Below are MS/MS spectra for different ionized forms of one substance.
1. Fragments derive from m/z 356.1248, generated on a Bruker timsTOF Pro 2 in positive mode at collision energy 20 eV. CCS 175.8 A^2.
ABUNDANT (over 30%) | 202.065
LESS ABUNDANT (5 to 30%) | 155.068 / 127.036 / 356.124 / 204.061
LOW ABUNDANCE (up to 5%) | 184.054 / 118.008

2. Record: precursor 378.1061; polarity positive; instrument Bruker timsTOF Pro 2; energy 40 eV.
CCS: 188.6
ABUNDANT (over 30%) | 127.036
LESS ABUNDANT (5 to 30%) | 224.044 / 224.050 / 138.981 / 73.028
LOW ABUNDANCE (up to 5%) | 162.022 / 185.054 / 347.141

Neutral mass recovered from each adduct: 355.1175 from 356.1248 as [M+H]+, 355.1169 from 378.1061 as [M+Na]+.
- Empirical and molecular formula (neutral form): C16H19F2N3O2S
- Annotate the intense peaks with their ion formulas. from the [M+Na]+ precursor, 127.036 C7H5F2+
- Resolved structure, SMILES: CCC(Sc1n[nH]c(=O)n1CC1CCCO1)c1ccc(F)cc1F
- Name: 3-{[1-(2,4-difluorophenyl)propyl]sulfanyl}-4-[(oxolan-2-yl)methyl]-4,5-dihydro-1H-1,2,4-triazol-5-one
